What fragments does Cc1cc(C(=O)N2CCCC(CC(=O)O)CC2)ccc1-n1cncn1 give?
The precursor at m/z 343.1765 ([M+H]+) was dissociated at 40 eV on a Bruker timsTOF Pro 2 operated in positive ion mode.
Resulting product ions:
104.050 | 5 (C7H6N+); 131.061 | 6; 132.045 | 4 (C8H6NO+); 158.071 | 6 (C9H8N3+); 159.056 | 43; 186.067 | 100 (C10H8N3O+); 343.178 | 46 (C18H23N4O3+)
CCS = 193.5
